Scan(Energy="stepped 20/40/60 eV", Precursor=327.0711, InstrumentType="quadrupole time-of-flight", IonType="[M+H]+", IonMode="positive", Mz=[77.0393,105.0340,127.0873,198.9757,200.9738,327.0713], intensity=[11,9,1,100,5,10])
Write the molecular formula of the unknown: C14H19BrN2O2. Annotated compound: (3S,4S)-1-[(3-bromo-4-methoxyphenyl)methyl]-4-methylpyrrolidine-3-carboxamide. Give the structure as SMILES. COc1ccc(CN2CC(C)C(C(N)=O)C2)cc1Br.
